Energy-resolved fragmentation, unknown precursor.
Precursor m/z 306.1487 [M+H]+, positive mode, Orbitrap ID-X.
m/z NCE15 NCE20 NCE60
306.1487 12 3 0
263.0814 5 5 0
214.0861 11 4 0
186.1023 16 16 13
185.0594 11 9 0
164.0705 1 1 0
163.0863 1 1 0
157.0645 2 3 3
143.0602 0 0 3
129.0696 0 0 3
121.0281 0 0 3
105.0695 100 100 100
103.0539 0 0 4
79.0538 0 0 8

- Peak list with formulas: 214.0861 C13H12NO2+; 185.0594 C12H9O2+; 105.0695 C8H9+
- Composition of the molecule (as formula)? C20H19NO2
- SMILES: c1cc(C)ccc1CNC(=O)COc1cccc2ccccc12
